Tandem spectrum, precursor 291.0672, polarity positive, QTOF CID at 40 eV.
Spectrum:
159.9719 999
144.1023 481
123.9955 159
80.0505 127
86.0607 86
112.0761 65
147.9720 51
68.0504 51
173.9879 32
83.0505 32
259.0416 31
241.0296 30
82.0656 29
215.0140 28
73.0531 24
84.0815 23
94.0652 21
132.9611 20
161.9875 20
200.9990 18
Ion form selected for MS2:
[M+H]+
Monoisotopic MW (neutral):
290.0589
m/z 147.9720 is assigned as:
C5H4Cl2N+
Neutral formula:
C12H16Cl2N2O2
Which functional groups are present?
alcohol; methoxy; tertiary amine; pyridine; pyrrolidine; aryl chloride
Canonical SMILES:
COC1CC(CO)N(Cc2ncc(Cl)cc2Cl)C1
